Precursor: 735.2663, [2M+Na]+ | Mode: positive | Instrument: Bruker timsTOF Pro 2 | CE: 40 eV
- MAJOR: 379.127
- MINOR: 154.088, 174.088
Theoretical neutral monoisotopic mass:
356.1372
Give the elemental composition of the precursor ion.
C38H40N4NaO10+
Major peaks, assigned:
379.127 C19H20N2NaO5+
Which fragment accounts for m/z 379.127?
C19H20N2NaO5+
Based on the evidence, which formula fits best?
C19H20N2O5
Ring/double-bond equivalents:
11
Identify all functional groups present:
carboxylic acid; amide; lactam; benzene ring; furan
Write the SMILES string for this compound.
O=C(O)CC(NC(=O)C1CC(=O)N(Cc2ccco2)C1)c1ccccc1
Chemical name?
3-({1-[(furan-2-yl)methyl]-5-oxopyrrolidin-3-yl}formamido)-3-phenylpropanoic acid
